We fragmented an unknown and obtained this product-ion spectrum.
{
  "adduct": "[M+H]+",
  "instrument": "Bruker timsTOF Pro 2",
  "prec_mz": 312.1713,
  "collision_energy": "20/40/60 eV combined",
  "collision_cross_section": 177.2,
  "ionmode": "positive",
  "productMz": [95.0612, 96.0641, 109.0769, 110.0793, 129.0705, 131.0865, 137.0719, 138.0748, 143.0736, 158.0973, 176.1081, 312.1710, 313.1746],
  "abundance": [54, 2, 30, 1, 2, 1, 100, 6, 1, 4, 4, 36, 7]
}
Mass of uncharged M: 311.1634. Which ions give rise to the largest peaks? 137.0719 C7H9N2O+, 109.0769 C6H9N2+, 95.0612 C5H7N2+. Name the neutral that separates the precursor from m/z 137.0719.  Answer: C11H13NO. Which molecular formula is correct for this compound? C18H21N3O2. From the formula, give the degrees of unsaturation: 10. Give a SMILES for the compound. Cn1ccc(CCC(=O)N2CCC3(C2)OCc2ccccc23)n1.
